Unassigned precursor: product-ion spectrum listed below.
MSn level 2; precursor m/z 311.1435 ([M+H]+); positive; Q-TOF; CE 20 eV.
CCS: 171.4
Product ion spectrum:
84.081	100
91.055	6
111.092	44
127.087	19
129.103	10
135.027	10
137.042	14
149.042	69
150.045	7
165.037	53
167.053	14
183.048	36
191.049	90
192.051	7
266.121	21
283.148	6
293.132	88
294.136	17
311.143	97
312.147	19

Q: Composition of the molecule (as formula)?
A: C15H22N2O3S
Q: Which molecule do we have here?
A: N-(2-oxoazepan-3-yl)-2-(propan-2-yl)benzene-1-sulfonamide
Q: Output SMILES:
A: CC(C)c1ccccc1S(=O)(=O)NC1CCCCNC1=O
